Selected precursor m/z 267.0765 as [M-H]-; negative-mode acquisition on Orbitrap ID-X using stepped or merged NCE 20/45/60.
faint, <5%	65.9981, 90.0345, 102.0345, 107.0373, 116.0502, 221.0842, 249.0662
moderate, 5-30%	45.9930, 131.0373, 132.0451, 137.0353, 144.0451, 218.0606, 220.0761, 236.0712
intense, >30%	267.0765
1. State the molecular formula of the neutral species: C15H12N2O3
2. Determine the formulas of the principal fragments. 137.0353 C6H5N2O2-; 132.0451 C8H6NO-; 45.9930 NO2-
3. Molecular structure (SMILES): O=C(C=CNc1cccc([N+](=O)[O-])c1)c1ccccc1
